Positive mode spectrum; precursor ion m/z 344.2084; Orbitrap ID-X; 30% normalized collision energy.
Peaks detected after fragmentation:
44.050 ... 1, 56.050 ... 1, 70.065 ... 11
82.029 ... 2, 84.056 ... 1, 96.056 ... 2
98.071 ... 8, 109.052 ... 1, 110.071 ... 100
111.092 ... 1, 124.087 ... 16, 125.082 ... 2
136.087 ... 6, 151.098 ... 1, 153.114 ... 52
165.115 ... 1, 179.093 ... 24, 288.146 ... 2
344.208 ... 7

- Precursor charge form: [M+H]+
- Formula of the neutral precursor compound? C18H25N5O2
- Which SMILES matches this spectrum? CCC(C)Oc1ccc(NC(=O)N2CCCn3nc(N)cc3C2)cc1
